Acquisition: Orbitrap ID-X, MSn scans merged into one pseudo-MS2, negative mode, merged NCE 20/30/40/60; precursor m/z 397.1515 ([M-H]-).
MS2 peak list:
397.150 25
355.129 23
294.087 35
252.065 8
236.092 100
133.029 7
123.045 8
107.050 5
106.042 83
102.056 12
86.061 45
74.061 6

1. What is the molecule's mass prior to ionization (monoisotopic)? 398.1590
2. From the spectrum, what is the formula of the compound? C20H22N4O5
3. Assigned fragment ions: 294.087 C16H12N3O3-; 236.092 C12H14NO4-; 133.029 C8H5O2-; 123.045 C7H7O2-; 106.042 C7H6O-; 102.056 C4H8NO2-; 86.061 C4H8NO-; 74.061 C3H8NO-
4. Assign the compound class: Depsides and depsidones
5. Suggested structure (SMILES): CN(C)C(=O)COC(=O)Cc1ccc(OC(=O)c2ccc(N=C(N)N)cc2)cc1
6. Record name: Camostat Mesilate
